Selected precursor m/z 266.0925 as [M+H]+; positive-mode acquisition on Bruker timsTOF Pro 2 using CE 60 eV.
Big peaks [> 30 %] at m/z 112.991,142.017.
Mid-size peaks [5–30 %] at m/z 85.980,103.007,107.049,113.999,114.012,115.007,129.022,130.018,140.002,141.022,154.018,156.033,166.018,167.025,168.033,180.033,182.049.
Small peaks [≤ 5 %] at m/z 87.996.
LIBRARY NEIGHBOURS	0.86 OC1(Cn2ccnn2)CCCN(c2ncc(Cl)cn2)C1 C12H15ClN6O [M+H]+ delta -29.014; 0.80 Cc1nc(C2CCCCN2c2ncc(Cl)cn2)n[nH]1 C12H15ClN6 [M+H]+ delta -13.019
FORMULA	C10H12ClN7
GROUPS	piperidine; pyrimidine; aryl chloride
SMILES	C1C(c2nnn[nH]2)CCCN1c1ncc(Cl)cn1
